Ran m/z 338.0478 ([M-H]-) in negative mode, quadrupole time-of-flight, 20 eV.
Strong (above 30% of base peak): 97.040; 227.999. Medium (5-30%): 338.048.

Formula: C15H15Cl2N3O2
Smiles: Cc1noc(CCNC(=O)C2CC2c2cccc(Cl)c2Cl)n1
Name: 2-(2,3-dichlorophenyl)-N-[2-(3-methyl-1,2,4-oxadiazol-5-yl)ethyl]cyclopropane-1-carboxamide
